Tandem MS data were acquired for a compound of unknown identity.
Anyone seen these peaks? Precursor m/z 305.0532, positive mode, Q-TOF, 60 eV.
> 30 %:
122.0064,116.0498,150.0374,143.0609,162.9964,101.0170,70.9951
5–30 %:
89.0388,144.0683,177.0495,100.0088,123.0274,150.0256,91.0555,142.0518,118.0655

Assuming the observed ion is [M+H]+, M is 305.0532 - 1.0073 = 304.0459 Da.
Mass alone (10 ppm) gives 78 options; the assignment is C13H12N4OS2, error +2.2 ppm, RDBE 10.
Sub-formulas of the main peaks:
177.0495 C9H9N2S+, loss of C4H4N2OS
162.9964 C7H3N2OS+, loss of C6H10N2S
150.0374 C8H8NS+, loss of C5H5N3OS
122.0064 C6H4NS+, loss of C7H9N3OS
101.0170 C3H5N2S+, loss of C10H8N2OS
Substructure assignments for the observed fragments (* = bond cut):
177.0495 *Nc1sc2c(c1C#N)CCCC2
150.0374 *Nc1sc2c(c1*)CCCC2
101.0170 *c1snnc1C
On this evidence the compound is N-(3-cyano-4,5,6,7-tetrahydro-1-benzothiophen-2-yl)-4-methyl-1,2,3-thiadiazole-5-carboxamide (C13H12N4OS2), SMILES Cc1nnsc1C(=O)Nc1sc2c(c1C#N)CCCC2.
